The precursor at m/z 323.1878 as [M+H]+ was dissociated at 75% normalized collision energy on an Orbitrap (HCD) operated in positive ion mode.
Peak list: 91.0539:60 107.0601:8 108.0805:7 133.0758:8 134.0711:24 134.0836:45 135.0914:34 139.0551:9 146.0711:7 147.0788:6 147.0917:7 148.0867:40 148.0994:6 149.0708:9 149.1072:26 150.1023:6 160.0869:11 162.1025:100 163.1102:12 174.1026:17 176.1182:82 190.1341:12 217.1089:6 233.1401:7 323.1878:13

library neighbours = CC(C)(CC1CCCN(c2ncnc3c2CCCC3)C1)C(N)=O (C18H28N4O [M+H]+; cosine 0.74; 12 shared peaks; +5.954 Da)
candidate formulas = C16H23FN4O2 (+0.1 ppm), C13H24F2N4O3 (-3.5 ppm), C19H22N4O (+3.6 ppm); 12 CHNOPSFCl formulas within 5 ppm
formula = C19H22N4O
fragments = 176.1182 C10H14N3+; 162.1025 C9H12N3+; 149.1072 C9H13N2+; 148.0867 C8H10N3+; 135.0914 C8H11N2+; 134.0836 C8H10N2+; 134.0711 C7H8N3+; 91.0539 C7H7+
smiles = O=C1CN(c2ncnc3c2CCCC3)CCN1Cc1ccccc1
